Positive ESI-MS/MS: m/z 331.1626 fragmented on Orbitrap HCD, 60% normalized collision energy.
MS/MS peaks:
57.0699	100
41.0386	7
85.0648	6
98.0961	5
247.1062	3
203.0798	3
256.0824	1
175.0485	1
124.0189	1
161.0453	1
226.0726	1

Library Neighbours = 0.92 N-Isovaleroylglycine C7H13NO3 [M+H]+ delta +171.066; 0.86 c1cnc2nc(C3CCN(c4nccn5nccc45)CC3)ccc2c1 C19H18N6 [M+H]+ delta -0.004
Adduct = [M+H]+
Neutral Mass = 330.1555
Formula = C16H21F3N2O2
Precursor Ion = C16H22F3N2O2+
Fragments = 85.0648 C5H9O+, 57.0699 C4H9+, 41.0386 C3H5+
Smiles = CC(C)CC(=O)Nc1cc(C(F)(F)F)ccc1N1CCOCC1
